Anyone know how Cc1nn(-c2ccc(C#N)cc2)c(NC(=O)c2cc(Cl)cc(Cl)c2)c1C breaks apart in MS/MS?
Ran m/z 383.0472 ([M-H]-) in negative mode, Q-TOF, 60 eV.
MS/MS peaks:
mass=221.0474;height=999
mass=210.0669;height=901
mass=118.0288;height=708
mass=194.0358;height=496
mass=196.0515;height=439
mass=136.0513;height=395
mass=117.0451;height=340
mass=166.0407;height=190
mass=192.0560;height=184
mass=195.0312;height=146
mass=237.0769;height=129
mass=142.0401;height=120
mass=182.0708;height=120
mass=141.0323;height=103
mass=140.0232;height=99
mass=181.0279;height=97
mass=127.0306;height=75
mass=115.0293;height=66
mass=193.0527;height=62
mass=209.0839;height=58
CCS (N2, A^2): 192.9
